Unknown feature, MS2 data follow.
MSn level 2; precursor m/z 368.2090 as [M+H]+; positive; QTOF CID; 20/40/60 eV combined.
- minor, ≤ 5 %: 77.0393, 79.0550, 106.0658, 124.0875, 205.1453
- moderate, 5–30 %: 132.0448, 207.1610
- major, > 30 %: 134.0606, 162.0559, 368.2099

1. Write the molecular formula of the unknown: C20H25N5O2
2. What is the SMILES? O=C1COc2ccc(CN3CCC(c4nnc5n4CCCC5)CC3)cc2N1
